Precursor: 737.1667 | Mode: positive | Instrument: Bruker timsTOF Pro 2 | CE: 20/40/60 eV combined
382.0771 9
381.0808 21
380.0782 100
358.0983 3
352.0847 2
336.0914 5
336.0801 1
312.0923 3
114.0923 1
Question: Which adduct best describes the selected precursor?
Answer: [2M+Na]+
Question: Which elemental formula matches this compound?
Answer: C15H19NO7S
Question: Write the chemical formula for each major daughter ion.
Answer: 380.0782 C15H19NNaO7S+
Question: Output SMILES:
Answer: COCC1(C(=O)O)CCCN1S(=O)(=O)c1cccc2c1OCCO2
